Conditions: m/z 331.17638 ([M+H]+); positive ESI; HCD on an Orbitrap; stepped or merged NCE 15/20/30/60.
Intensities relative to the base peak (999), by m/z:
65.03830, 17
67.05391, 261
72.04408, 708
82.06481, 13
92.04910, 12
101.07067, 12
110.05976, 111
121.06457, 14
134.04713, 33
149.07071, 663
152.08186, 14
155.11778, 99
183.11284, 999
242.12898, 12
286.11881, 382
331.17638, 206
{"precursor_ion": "C17H23N4O3+", "formula": "C17H22N4O3", "smiles": "CN(C)C(=O)N1CCC(C(=O)N(C)c2nc3ccccc3o2)CC1"}
